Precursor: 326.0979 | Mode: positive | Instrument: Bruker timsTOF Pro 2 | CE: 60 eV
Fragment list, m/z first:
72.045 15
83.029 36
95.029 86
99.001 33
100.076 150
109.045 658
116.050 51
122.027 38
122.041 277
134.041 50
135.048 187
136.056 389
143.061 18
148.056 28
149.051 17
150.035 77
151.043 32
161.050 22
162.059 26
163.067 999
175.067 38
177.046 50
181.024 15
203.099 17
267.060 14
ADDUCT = [M+H]+
FORMULA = C14H16FN3O3S
SMILES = CC(=O)NCCCS(=O)(=O)c1nccn1-c1cccc(F)c1
